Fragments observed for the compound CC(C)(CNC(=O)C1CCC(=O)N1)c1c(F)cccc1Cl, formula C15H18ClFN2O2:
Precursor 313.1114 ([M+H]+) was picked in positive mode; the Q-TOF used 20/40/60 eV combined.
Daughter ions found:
+++ [>30%] at m/z 143.006	84.044 [C4H6NO+]	202.080 [C10H14ClFN+]	313.112 [C15H19ClFN2O2+].
++ [5-30%] at m/z 183.113 [C9H15N2O2+]	72.081 [C4H10N+]	107.029	185.053 [C10H11ClF+].
+ [<5%] at m/z 129.066 [C5H9N2O2+]	157.022 [C8H7ClF+]	108.037	155.119 [C8H15N2O+]	101.038.
Collision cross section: 169.6
